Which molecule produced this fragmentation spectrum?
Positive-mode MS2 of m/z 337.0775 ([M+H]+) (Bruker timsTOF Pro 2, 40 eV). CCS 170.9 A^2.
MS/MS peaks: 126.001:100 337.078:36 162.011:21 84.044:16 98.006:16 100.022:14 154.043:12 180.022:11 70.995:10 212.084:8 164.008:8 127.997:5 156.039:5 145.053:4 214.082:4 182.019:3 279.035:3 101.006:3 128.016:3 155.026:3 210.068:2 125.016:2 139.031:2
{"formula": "C16H17ClN2O2S", "groups": "amide; benzene ring; morpholine; thiazole; aryl chloride", "smiles": "Cc1ncsc1C(=O)N1CC(c2cccc(Cl)c2)OCC1C"}
